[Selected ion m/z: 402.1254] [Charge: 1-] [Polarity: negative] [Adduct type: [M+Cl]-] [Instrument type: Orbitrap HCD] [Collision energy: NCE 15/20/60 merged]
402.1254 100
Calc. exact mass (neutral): 367.1566. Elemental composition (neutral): C17H25N3O4S.
